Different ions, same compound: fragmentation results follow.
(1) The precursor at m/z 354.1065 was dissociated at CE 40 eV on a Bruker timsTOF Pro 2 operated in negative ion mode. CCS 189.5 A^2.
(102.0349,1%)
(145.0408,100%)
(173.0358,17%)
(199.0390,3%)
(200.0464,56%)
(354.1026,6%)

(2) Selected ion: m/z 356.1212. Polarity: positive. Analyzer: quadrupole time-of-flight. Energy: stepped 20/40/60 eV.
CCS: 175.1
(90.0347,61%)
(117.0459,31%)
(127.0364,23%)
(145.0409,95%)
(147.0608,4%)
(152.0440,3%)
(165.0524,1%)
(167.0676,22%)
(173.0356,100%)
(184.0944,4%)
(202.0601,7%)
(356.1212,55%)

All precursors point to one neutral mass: 355.1138 from 354.1065 as [M-H]-, 355.1139 from 356.1212 as [M+H]+.
Elemental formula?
C19H15F2N3O2
Peak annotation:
from the [M-H]- precursor, 200.0464 C10H6N3O2-, 173.0358 C9H5N2O2-, 145.0408 C8H5N2O-
What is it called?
4-{3-[(3,4-difluorophenyl)methyl]azetidine-1-carbonyl}-1,2-dihydrophthalazin-1-one
SMILES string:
O=C(c1n[nH]c(=O)c2ccccc12)N1CC(Cc2ccc(F)c(F)c2)C1
